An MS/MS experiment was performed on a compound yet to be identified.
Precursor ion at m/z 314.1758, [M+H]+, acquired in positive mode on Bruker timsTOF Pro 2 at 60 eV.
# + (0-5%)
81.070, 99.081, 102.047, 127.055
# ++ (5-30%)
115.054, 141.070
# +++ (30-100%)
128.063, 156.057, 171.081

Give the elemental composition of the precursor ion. C19H24NO3+
Q: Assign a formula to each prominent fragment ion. 171.081 C12H11O+; 156.057 C11H8O+; 128.063 C10H8+
What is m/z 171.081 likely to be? C12H11O+
So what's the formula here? C19H23NO3
Anyone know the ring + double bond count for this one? 9
Predicted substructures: amide, methoxy, benzene ring
2D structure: COc1ccc2cccc(CC(=O)NC3(C)CCCOC3)c2c1
